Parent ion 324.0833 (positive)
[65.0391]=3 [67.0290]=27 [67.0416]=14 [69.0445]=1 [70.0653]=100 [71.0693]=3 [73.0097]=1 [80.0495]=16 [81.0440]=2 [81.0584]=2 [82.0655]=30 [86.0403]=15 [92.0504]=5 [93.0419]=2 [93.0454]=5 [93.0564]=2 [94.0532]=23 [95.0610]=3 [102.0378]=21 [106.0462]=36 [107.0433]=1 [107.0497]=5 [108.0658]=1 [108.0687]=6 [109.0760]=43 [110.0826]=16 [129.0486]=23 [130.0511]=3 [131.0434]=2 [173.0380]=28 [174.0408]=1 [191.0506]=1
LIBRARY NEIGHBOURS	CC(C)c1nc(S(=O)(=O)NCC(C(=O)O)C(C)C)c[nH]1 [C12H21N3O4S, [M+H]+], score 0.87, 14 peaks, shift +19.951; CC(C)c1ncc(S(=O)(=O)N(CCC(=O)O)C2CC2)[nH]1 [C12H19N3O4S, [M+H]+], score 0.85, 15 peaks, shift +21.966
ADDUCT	[M+H]+
FORMULA	C11H15F2N3O4S
FRAGMENTS	109.0760 C6H9N2+; 106.0462 C4H6F2N+; 70.0653 C4H8N+
RDBE	5
SMILES	CC(C)c1nc(S(=O)(=O)N2CC(F)(F)CC2C(=O)O)c[nH]1
INSTRUMENT	Bruker timsTOF Pro 2
COLLISION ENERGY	60 eV
CCS	164.8
